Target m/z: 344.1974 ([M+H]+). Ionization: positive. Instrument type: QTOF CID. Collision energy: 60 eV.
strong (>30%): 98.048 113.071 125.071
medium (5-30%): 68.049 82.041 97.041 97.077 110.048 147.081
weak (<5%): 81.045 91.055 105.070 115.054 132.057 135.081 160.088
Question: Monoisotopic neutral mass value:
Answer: 343.1896
Question: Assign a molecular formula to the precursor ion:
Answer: C19H26N3O3+
Question: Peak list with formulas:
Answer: 125.071 C6H9N2O+; 113.071 C5H9N2O+; 98.048 C4H6N2O+
Question: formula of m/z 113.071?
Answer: C5H9N2O+
Question: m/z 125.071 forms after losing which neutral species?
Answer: C13H17NO2
Question: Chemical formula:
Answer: C19H25N3O3
Question: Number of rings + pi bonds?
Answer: 9
Question: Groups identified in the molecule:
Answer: amide; methoxy; benzene ring; pyrazole
Question: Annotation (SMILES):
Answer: COc1cc(C2(C(=O)NCc3cn(C)nc3OC)CCC2)ccc1C
